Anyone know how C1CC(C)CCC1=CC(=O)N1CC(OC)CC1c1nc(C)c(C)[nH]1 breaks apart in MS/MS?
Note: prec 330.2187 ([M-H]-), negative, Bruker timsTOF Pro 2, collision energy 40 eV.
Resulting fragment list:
strong (>30%): 135.0923
medium (5-30%): 133.0764 145.0766 162.1031 194.1304
weak (<5%): 160.0880
Collision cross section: 185.9
